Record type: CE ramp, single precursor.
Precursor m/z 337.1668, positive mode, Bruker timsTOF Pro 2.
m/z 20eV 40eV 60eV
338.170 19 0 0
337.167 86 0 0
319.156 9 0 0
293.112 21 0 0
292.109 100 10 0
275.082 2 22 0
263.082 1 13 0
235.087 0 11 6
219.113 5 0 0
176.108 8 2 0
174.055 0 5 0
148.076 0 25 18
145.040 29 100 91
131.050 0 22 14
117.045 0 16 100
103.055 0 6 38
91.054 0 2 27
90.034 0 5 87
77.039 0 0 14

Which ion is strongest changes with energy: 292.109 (C17H14N3O2+) at the low end, 117.045 (C7H5N2+) at the high end.
adduct: [M+H]+
fragments: 292.109 C17H14N3O2+, 275.082 C17H11N2O2+, 148.076 C9H10NO+, 145.040 C8H5N2O+, 131.050 C9H7O+, 117.045 C7H5N2+, 103.055 C8H7+, 91.054 C7H7+
formula: C19H20N4O2
smiles: CN(C)C(=O)c1cccc(CCNC(=O)c2cccc3cn[nH]c23)c1
